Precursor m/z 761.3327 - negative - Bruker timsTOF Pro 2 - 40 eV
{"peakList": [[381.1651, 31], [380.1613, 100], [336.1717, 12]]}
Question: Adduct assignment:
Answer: [2M-H]-
Question: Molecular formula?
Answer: C21H23N3O4
Question: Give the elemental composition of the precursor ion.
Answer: C42H45N6O8-
Question: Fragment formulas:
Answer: 380.1613 C21H22N3O4-, 336.1717 C20H22N3O2-
Question: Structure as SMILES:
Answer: NC(=O)C1CCCN(Cc2ccc(NC(=O)c3ccc(C(=O)O)cc3)cc2)C1
